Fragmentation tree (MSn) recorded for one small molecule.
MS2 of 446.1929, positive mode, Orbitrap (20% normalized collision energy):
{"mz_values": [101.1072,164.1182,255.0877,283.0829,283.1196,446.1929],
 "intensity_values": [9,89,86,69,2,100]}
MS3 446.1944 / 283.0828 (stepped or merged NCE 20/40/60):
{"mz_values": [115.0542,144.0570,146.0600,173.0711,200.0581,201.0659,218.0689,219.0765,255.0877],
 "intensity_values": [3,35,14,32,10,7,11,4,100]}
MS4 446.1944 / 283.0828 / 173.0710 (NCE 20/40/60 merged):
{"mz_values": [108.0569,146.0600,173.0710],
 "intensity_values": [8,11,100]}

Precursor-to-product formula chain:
C23H24N7O3+, minus C9H13N3 gives C14H11N4O3+, minus C4H2N2O2 gives C10H9N2O+
{"adduct": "[M+H]+", "formula": "C23H23N7O3", "smiles": "COc1ccc(-c2cc3c(=O)n(CC(=O)N4CCN(c5ccccn5)CC4)ncn3n2)cc1"}
